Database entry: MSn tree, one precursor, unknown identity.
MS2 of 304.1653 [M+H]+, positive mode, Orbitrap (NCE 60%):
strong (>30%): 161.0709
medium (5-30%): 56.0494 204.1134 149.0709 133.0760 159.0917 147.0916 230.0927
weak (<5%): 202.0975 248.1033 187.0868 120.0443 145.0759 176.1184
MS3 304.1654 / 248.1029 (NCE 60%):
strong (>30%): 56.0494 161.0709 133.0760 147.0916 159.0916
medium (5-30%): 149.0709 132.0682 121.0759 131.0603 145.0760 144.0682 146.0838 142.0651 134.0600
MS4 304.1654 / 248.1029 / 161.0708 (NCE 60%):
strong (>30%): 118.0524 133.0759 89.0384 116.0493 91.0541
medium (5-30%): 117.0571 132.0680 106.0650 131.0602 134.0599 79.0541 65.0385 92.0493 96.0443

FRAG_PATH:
C16H22N3O3+, minus C4H8 gives C12H14N3O3+, minus C3H5NO2 gives C9H9N2O+
Candidate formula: C16H21N3O3. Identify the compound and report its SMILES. CC(C)(C)OC(=O)N1CCC2(CC1)C(=O)Nc1ncccc12.
